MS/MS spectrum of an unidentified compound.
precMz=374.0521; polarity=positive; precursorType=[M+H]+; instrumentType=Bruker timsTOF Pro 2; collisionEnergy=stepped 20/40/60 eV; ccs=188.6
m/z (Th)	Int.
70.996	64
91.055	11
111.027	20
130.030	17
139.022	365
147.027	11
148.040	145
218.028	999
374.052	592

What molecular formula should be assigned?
C18H15NO4S2
Substructures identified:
carboxylic acid, benzene ring, thiazole
Structure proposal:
Cc1ccc(S(=O)(=O)Cc2csc(-c3cccc(C(=O)O)c3)n2)cc1
